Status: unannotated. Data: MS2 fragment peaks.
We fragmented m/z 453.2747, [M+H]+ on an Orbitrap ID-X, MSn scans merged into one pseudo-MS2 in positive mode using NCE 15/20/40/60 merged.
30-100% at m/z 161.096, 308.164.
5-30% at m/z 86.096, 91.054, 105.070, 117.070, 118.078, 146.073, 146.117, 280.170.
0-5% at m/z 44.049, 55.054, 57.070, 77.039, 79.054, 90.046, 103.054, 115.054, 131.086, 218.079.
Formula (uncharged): C27H36N2O4
Structure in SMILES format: COC(=O)C(CC(C)C)NC(=O)C(Cc1ccccc1)NC(=O)c1ccc(C(C)(C)C)cc1
